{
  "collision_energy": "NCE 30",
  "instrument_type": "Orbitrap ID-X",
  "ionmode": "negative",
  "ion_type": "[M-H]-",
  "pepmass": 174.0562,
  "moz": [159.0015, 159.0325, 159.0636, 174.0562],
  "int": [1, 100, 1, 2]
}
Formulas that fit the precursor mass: C10H9NO2 (+0.8 ppm). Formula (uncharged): C10H9NO2. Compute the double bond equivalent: 7. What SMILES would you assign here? COc1c[nH]c(=O)c2ccccc12. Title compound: 4-methoxy-2h-isoquinolin-1-one.
